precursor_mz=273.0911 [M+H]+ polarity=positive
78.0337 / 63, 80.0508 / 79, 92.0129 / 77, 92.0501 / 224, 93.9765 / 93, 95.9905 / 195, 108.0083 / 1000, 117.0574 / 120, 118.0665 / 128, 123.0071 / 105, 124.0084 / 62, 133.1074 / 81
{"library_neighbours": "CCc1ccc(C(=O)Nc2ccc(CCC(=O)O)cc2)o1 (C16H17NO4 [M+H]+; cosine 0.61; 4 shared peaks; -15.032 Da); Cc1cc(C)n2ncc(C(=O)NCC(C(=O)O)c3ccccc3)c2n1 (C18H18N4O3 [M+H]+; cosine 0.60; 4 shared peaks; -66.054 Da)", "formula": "C11H16N2O4S", "precursor_ion": "C11H17N2O4S+", "fragments": "108.0083 C5H2NO2+; 92.0501 C6H6N+; 92.0129 C5H2NO+; 80.0508 C5H6N+; 78.0337 C5H4N+", "smiles": "C1CC1CNS(=O)(=O)c1cc(C(=O)O)n(CC)c1", "instrument": "Bruker timsTOF Pro 2", "collision_energy": "60 eV"}
